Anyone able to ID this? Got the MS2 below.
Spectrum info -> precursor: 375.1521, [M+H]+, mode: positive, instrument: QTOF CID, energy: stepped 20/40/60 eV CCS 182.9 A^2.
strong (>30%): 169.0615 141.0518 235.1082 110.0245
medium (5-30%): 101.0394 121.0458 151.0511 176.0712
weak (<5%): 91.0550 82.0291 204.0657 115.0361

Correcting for [M+H]+, the parent compound comes out at 375.1521 - 1.0073 = 374.1448 Da.
Taking C20H20F2N2O3 from the 101 candidates at 10 ppm (+1.7 ppm error, RDBE 11).
The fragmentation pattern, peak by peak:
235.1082 C12H15N2O3+, loss of C8H6F2
204.0657 C11H10NO3+, loss of C9H11F2N
169.0615 C7H9N2O3+, loss of C13H12F2
141.0518 C8H7F2+, loss of C12H14N2O3
115.0361 C6H5F2+, loss of C14H16N2O3
82.0291 C4H4NO+, loss of C16H17F2NO2
Bond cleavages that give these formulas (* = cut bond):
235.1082 *N(C)C(=O)CN1C(=O)C2C3C=CC(C3)C2C1=O
204.0657 *C(=O)CN1C(=O)C2C3C=CC(C3)C2C1=O
141.0518 *C(C)c1ccc(F)c(F)c1
115.0361 *c1ccc(F)c(F)c1
Compound: c1cc(C(C)N(C)C(=O)CN2C(=O)C3C4C=CC(C4)C3C2=O)cc(F)c1F; Formula: C20H20F2N2O3
